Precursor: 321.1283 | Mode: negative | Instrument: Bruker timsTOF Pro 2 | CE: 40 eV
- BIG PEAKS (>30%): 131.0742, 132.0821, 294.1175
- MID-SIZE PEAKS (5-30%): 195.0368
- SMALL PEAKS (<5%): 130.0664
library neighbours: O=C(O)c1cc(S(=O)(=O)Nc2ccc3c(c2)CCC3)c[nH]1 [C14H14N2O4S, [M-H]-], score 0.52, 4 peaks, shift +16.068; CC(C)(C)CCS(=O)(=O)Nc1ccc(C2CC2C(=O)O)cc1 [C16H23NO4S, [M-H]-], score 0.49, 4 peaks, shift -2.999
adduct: [M-H]-
formula: C16H22N2O3S
fragments: 294.1175 C15H20NO3S-; 195.0368 C9H9NO2S-; 132.0821 C9H10N-; 131.0742 C9H9N-
neutral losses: CHN (hydrogen cyanide) to 294.1175
groups: aniline nitrogen, nitrile, sulfonamide, benzene ring
smiles: CC(C)(C#N)c1ccc(NS(=O)(=O)CC2CCCCO2)cc1
